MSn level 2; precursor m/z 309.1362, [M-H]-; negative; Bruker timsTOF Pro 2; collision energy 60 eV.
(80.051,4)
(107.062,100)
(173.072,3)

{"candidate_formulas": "C12H21F3N4S (-1.4 ppm), C17H18N4O2 (+1.6 ppm), C17H26OS2 (+3.1 ppm); 31 CHNOPSFCl formulas within 10 ppm", "formula": "C17H18N4O2", "precursor_ion": "C17H17N4O2-", "groups": "amide, pyridine", "smiles": "c1(NC(=O)C2(C(=O)Nc3ccc(C)nc3)CC2)ccc(C)nc1"}
